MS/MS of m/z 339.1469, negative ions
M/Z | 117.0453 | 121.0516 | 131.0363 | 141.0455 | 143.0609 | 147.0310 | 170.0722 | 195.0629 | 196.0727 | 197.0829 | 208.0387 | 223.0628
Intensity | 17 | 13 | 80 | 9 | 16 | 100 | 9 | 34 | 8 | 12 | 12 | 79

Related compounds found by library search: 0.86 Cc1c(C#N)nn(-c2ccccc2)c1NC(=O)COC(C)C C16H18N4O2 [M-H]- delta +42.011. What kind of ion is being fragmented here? [M-H]-. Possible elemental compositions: C18H20N4O3 (+1.9 ppm), C15H24ClF3N2O (+3.7 ppm), C16H17FN8 (-5.4 ppm), C17H24O7 (+5.8 ppm); 50 CHNOPSFCl formulas within 10 ppm. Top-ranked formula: C18H20N4O3. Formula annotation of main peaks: 223.0628 C12H7N4O-, 197.0829 C11H9N4-, 147.0310 C6H3N4O-, 131.0363 C6H3N4-, 121.0516 C5H5N4-. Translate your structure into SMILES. Cc1c(C#N)nn(-c2ccccc2)c1NC(=O)COCC1CCCO1. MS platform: Bruker timsTOF Pro 2. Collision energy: 60 eV. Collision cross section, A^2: 183.1.
